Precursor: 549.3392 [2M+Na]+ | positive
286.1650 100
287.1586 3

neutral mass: 263.1746
formula: C13H21N5O
precursor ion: C26H42N10NaO2+
fragments: 286.1650 C13H21N5NaO+
instrument: Bruker timsTOF Pro 2
collision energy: 20 eV
ccs: 249.3
